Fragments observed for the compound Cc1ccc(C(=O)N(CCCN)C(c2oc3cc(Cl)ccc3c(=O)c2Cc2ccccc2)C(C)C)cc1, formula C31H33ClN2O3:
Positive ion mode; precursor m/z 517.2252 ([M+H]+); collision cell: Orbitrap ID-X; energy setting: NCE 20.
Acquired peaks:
119.0495 4 C8H7O+
176.1072 100 C11H14NO+
193.1338 27 C11H17N2O+
325.0994 4 C20H18ClO2+
517.2245 4 C31H34ClN2O3+
